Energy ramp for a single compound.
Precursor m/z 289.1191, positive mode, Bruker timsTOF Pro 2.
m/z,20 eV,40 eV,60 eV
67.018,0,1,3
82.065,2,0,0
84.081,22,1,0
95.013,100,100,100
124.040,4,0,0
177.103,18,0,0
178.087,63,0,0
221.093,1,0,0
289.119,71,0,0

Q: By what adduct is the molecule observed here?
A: [M+H]+
Q: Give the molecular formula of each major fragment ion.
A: 178.087 C10H12NO2+, 177.103 C10H13N2O+, 95.013 C5H3O2+, 84.081 C5H10N+
Q: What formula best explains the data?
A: C15H16N2O4
Q: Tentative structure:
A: O=C(NC1CCN(C(=O)c2ccoc2)CC1)c1ccoc1
Q: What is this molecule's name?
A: N-[1-(furan-3-carbonyl)piperidin-4-yl]furan-3-carboxamide
